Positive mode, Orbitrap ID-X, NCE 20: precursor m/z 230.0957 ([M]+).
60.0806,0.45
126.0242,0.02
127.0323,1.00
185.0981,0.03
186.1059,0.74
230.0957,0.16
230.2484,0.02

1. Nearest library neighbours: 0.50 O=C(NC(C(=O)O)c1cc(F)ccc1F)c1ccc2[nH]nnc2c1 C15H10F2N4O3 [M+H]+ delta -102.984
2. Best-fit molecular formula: C9H16N3O2S+
3. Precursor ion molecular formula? C9H16N3O2S+
4. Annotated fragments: 186.1059 C8H16N3S+, 127.0323 C5H7N2S+, 60.0806 C3H10N+
5. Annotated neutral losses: CO2 (carbon dioxide) to 186.1059
6. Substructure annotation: carboxylic acid; quaternary ammonium; imidazole
7. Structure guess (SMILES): C[N+](C)(C)C(Cc1c[nH]c(=S)[nH]1)C(=O)O
8. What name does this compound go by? trimethyl-[(2S)-1-oxidanyl-1-oxidanylidene-3-(2-sulfanylidene-1,3-dihydroimidazol-4-yl)propan-2-yl]azanium
9. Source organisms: Caenorhabditis elegans
